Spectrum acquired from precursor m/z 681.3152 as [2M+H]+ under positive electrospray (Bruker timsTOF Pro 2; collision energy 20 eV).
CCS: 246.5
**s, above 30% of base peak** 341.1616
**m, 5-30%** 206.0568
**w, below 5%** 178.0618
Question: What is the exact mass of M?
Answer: 340.1535
Question: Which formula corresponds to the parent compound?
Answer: C18H20N4O3
Question: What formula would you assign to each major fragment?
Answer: 341.1616 C18H21N4O3+, 206.0568 C9H8N3O3+
Question: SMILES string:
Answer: CCc1cccc(C)c1NC(=O)Cn1c(=O)c(C#N)c(C)n(C)c1=O
Question: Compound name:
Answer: 2-(5-cyano-3,4-dimethyl-2,6-dioxo-1,2,3,6-tetrahydropyrimidin-1-yl)-N-(2-ethyl-6-methylphenyl)acetamide
